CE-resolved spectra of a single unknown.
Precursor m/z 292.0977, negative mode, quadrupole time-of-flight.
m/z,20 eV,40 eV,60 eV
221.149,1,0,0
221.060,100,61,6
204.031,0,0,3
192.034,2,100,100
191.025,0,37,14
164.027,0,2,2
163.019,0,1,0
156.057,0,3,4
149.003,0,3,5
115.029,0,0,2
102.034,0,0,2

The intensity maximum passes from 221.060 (C10H10ClN4-) at low energy to 192.034 (C9H7ClN3-) at high energy.
Question: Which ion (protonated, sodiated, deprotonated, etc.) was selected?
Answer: [M-H]-
Question: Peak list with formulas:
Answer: 221.060 C10H10ClN4-; 192.034 C9H7ClN3-
Question: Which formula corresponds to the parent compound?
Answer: C13H16ClN5O
Question: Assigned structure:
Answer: CCNC(=O)NCCc1nc(-c2ccc(Cl)cc2)n[nH]1
